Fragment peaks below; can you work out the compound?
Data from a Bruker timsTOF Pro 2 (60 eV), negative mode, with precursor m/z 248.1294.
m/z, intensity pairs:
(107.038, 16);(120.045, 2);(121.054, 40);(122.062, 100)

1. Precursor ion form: [M-H]-
2. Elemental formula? C14H19NO3
3. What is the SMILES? Cc1cccc(NC(=O)CC2(O)CCCC2)c1O
